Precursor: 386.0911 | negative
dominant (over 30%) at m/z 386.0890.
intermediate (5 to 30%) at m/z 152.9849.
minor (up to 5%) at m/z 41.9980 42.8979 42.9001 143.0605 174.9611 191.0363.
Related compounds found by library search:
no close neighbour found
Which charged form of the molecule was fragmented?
[M-H]-
Exact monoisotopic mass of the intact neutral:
387.0986
Assigned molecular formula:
C19H18ClN3O4
Which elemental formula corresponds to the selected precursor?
C19H17ClN3O4-
Which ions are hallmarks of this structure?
41.9980 = cyanate
rdbe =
12
Substructure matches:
carbamate, benzene ring, pyridine, piperidine, aryl chloride
Top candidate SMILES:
O=C1Nc2nc(Cl)ccc2C2(CCN(C(=O)OCc3ccccc3)CC2)O1
Which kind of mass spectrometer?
Orbitrap ID-X
Which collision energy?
NCE 20%
